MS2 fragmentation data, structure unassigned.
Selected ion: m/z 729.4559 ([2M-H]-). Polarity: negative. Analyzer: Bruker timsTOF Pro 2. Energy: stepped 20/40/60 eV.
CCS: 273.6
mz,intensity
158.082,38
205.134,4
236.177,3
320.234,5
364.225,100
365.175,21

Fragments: 364.225 C19H30N3O4-, 320.234 C18H30N3O2-, 158.082 C7H12NO3-
Formula: C19H31N3O4
Smiles: C(C(=O)O)N(C(=O)CCc1c(C)nn(CC(C)C)c1C)C1CCOCC1
